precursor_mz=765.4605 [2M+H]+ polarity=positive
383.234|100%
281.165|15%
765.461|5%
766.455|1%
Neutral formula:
C23H30N2O3
Enter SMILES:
CCc1ccc(CNC(=O)NCc2ccc(COC3CCOCC3)cc2)cc1
Instrument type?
Bruker timsTOF Pro 2
Which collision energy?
20 eV
CCS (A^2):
280.4
